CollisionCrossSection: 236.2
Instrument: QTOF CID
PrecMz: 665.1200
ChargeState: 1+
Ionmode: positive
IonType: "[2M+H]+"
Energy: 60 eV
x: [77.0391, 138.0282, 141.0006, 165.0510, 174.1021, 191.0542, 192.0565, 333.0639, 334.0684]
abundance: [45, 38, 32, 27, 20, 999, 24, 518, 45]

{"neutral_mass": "332.0555", "formula": "C12H11F3N4O2S", "fragments": "141.0006 C6H5O2S+, 138.0282 C3H3F3N3+, 77.0391 C6H5+", "smiles": "O=S(=O)(c1ccccc1)N1CCn2c(nnc2C(F)(F)F)C1"}
